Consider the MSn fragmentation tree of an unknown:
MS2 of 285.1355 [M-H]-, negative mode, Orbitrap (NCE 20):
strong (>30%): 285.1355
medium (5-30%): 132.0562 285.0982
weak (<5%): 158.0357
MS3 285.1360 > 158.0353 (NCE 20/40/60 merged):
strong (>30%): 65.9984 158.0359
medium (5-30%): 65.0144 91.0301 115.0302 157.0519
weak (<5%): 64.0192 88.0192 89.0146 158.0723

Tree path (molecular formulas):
C15H17N4O2- -(C7H13NO)-> C8H4N3O-
{"formula": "C15H18N4O2", "smiles": "CC1(C)OCC2CC21NC(=O)c1cnn2ccc(N)cc12"}
